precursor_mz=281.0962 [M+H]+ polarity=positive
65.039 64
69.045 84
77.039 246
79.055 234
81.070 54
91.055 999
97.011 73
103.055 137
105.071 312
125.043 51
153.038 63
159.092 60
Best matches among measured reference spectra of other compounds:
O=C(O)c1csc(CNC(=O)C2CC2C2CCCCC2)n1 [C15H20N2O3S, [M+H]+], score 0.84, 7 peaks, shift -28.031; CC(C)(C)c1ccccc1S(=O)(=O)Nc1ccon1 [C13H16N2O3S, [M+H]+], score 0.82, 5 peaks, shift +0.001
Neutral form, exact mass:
280.0882
Q: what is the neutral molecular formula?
C13H16N2O3S
Major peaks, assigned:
105.071 C8H9+, 91.055 C7H7+, 77.039 C6H5+
Groups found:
sulfone; benzene ring
Give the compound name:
3-[1-(3,4-dimethylbenzenesulfonyl)ethyl]-5-methyl-1,2,4-oxadiazole
Give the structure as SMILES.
Cc1nc(C(C)S(=O)(=O)c2ccc(C)c(C)c2)no1
Instrument:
Bruker timsTOF Pro 2
CE:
60 eV
CCS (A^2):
163.2
